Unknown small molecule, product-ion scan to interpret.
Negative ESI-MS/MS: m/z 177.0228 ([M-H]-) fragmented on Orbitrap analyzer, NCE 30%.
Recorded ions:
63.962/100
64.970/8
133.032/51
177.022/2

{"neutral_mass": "178.0300", "precursor_ion": "C6H9O4S-", "fragments": "133.032 C5H9O2S-, 64.970 HO2S-, 63.962 O2S-", "neutral_losses": "CO2 (carbon dioxide) to 133.032", "formula": "C6H10O4S", "rdbe": "2", "groups": "carboxylic acid", "smiles": "O=C(O)C1CCCS(=O)(=O)C1"}
